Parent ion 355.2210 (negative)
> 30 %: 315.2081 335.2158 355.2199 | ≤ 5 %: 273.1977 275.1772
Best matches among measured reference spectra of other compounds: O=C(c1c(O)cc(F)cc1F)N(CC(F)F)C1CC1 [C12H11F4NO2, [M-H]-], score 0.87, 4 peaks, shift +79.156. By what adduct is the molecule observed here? [M-H]-. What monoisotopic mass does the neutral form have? 356.2275. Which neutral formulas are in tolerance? C16H31F3N2O3 (-1.1 ppm), C19H30F2N2O2 (+2.1 ppm), C13H32N4O7 (+3.3 ppm), C16H34F2N2O2S (-7.4 ppm), C15H26F2N8 (+9.6 ppm); 29 CHNOPSFCl formulas within 10 ppm. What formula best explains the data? C19H30F2N2O2. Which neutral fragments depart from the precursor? FH (hydrogen fluoride) to 335.2158. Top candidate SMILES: CC(C(=O)N1CCC(C2(NC(=O)CC(C)(F)F)CC2)CC1)C1CCC1. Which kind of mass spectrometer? Bruker timsTOF Pro 2. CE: 20 eV. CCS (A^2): 190.5.
